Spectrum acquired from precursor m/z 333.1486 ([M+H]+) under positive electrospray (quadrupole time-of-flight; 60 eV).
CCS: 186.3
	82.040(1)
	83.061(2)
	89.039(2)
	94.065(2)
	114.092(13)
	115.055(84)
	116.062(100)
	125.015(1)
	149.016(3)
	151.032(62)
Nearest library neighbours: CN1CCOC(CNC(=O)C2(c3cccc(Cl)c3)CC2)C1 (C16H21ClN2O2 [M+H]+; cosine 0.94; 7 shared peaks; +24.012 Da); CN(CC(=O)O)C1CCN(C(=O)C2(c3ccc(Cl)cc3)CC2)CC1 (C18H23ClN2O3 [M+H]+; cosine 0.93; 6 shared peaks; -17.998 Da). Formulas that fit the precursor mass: C10H20F4N6S (+2.1 ppm), C17H23F3OS (-2.6 ppm), C17H21ClN4O (+2.8 ppm); 58 CHNOPSFCl formulas within 10 ppm. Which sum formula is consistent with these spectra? C17H21ClN4O. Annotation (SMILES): OC1CCN(Cc2cn(C3CCc4cc(Cl)ccc43)nn2)CC1.
